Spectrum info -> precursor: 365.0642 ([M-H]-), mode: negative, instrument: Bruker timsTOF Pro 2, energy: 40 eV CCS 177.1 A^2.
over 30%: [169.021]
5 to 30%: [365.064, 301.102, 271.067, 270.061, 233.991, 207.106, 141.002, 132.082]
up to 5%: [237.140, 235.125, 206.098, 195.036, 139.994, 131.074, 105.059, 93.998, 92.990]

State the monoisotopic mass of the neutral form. 366.0708. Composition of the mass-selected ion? C16H17N2O4S2-. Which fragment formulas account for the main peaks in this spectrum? 271.067 C15H13NO2S-, 270.061 C15H12NO2S-, 169.021 C7H7NO2S-. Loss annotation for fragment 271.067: CH4NO2S. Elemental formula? C16H18N2O4S2. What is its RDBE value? 9. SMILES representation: CNS(=O)(=O)c1cccc(S(=O)(=O)Nc2ccc3c(c2)CCC3)c1.
